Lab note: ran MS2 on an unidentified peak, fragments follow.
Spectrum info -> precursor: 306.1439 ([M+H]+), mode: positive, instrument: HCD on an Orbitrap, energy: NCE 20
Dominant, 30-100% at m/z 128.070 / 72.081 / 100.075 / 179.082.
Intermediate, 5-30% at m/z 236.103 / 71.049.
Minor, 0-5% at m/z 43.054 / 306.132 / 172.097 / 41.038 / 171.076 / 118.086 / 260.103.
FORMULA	C15H19N3O4
NAME	N-{[3-(3,4-dimethoxyphenyl)-1,2,4-oxadiazol-5-yl]methyl}-2-methylpropanamide
SMILES	O(C)c1cc(-c2noc(CNC(=O)C(C)C)n2)ccc1OC
